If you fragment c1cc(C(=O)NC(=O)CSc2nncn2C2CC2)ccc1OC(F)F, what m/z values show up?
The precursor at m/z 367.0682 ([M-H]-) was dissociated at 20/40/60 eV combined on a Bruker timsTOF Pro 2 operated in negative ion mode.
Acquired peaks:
{70.9834, 30} [C2HNS-]|{98.9901, 685}|{108.0568, 163} [C5H6N3-]|{140.0290, 1000} [C5H6N3S-]|{180.0237, 39} [C7H6N3OS-]|{367.0682, 227} [C15H13F2N4O3S-]
